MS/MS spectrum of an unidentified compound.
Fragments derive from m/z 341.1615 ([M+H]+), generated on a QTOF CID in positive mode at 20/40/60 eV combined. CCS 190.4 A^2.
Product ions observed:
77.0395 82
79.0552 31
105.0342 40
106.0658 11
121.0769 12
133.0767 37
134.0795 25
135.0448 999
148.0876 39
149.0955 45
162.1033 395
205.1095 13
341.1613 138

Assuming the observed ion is [M+H]+, M is 341.1615 - 1.0073 = 340.1542 Da.
Q: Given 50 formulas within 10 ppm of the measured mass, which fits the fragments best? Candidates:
C11H20N10OS 0.0 ppm, 100%
C15H21FN4O4 -1.4 ppm, 100%
C18H20N4O3 +2.0 ppm, 100%
Tied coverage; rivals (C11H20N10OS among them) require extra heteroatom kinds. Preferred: C18H20N4O3, +2.0 ppm, RDBE 11.
Explaining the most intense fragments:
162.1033 C9H12N3+, loss of C9H9NO3
148.0876 C8H10N3+, loss of C10H11NO3
135.0448 C8H7O2+, loss of C10H14N4O; methylenedioxybenzyl or methoxybenzoyl
105.0342 C7H5O+, loss of C11H16N4O2
77.0395 C6H5+, loss of C12H16N4O3; phenyl
For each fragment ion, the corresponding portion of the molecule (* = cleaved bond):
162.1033 *CN1CCc2cnc(C)nc2C1
148.0876 *N1CCc2cnc(C)nc2C1
135.0448 *Cc1ccc2c(c1)OCO2
Confirmed: Cc1ncc2c(n1)CN(CC(=O)NCc1ccc3c(c1)OCO3)CC2 (C18H20N4O3).
